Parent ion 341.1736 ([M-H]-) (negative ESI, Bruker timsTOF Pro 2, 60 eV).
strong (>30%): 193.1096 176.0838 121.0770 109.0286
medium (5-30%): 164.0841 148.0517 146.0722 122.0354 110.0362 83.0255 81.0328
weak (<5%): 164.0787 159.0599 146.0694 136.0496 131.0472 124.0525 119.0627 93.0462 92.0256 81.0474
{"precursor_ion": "C17H21N6O2-", "fragments": "193.1096 C9H13N4O-; 176.0838 C9H10N3O-; 148.0517 C7H6N3O-; 121.0770 C7H9N2-; 110.0362 C4H4N3O-", "formula": "C17H22N6O2", "groups": "amide, aniline nitrogen, piperidine, pyrazole", "smiles": "O=C(NC1CCCN(c2ncc[nH]c2=O)C1)c1[nH]nc2c1CCCC2"}
